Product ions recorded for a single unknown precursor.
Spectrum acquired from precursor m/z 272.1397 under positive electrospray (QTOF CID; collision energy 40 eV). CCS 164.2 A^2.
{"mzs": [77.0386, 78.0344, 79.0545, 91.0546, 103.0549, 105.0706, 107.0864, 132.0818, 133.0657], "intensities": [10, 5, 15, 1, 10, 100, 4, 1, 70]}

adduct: [M+H]+
neutral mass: 271.1321
precursor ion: C15H18N3O2+
fragments: 133.0657 C9H9O+; 107.0864 C8H11+; 105.0706 C8H9+; 103.0549 C8H7+; 78.0344 C5H4N+; 77.0386 C6H5+
diagnostic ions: 77.0386 = phenyl
formula: C15H17N3O2
rdbe: 9
groups: amide, benzene ring
smiles: Cc1cc(C)cc(C(=O)NC(c2ncon2)C2CC2)c1
